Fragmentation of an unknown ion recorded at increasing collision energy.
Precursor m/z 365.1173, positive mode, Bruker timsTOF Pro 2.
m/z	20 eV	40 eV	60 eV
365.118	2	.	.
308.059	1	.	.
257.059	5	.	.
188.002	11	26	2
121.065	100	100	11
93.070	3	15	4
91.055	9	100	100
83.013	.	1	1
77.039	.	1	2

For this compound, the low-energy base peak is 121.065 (C8H9O+) and the high-energy base peak is 91.055 (C7H7+).
{"adduct": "[M+H]+", "fragments": "188.002 C6H6NO4S+; 121.065 C8H9O+; 93.070 C7H9+; 91.055 C7H7+", "formula": "C17H20N2O5S", "smiles": "CNS(=O)(=O)c1cc(C(=O)N(Cc2ccccc2OC)C2CC2)co1"}
